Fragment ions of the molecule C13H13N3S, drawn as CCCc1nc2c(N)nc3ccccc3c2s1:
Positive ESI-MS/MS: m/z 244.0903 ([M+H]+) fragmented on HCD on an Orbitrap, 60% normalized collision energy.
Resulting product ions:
144.0680 (13) 158.0056 (6) 169.0633 (6) 214.0436 (45)(C11H8N3S+) 215.0515 (100)(C11H9N3S+) 244.0907 (13)(C13H14N3S+)
